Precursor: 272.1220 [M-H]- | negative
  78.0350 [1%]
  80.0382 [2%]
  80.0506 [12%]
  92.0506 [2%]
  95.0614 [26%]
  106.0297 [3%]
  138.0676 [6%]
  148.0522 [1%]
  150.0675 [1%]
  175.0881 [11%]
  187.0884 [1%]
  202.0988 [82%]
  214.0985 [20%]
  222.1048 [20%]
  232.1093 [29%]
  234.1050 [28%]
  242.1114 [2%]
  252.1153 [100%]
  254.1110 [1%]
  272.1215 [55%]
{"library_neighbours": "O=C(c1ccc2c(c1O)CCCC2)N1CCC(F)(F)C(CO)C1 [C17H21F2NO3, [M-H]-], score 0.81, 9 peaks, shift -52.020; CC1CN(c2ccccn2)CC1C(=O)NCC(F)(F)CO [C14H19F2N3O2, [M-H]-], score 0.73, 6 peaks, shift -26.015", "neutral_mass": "273.1289", "formula": "C12H17F2N3O2", "neutral_losses": "FH (hydrogen fluoride) to 252.1153", "smiles": "CCc1cc(C(=O)N2CCC(F)(F)C(CO)C2)[nH]n1", "instrument": "Bruker timsTOF Pro 2", "collision_energy": "20/40/60 eV combined", "ccs": "159.0"}
